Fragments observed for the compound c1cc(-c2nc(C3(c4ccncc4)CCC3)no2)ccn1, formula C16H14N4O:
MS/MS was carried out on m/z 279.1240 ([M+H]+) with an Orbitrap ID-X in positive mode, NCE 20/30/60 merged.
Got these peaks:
+++ [30-100%] at m/z 147.0552 251.0926 [C14H11N4O+] 279.1241 [C16H15N4O+].
++ [5-30%] at m/z 78.0336 [C5H4N+] 79.0415 [C5H5N+] 104.0493 [C7H6N+] 105.0445 [C6H5N2+] 106.0286 [C6H4NO+] 131.0602 148.0504 [C7H6N3O+].
+ [0-5%] at m/z 93.0571 [C6H7N+] 145.0634 [C8H7N3+].
